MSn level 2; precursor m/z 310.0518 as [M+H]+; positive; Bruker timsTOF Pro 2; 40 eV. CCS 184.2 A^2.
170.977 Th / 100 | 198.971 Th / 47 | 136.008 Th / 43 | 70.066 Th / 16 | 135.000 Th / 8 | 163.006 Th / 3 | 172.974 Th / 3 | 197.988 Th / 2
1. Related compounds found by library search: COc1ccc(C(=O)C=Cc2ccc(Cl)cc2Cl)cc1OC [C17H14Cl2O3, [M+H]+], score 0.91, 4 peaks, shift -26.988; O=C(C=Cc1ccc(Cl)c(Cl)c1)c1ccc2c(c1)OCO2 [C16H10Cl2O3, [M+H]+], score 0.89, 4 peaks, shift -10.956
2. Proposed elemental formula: C14H13Cl2N3O
3. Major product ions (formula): 170.977 C8H5Cl2+; 136.008 C8H5Cl+; 135.000 C8H4Cl+; 70.066 C4H8N+
4. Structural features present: primary amine; benzene ring; aryl chloride
5. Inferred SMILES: NC1(c2noc(C=Cc3cc(Cl)ccc3Cl)n2)CCC1
